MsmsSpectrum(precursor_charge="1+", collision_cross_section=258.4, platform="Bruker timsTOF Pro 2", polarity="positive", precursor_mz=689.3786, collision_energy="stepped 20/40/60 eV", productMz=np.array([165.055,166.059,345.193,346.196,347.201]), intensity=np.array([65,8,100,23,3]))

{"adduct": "[2M+H]+", "formula": "C18H24N4O3", "precursor_ion": "C36H49N8O6+", "smiles": "CCn1cnnc1C1CCN(C(=O)c2cccc(OC)c2OC)CC1"}
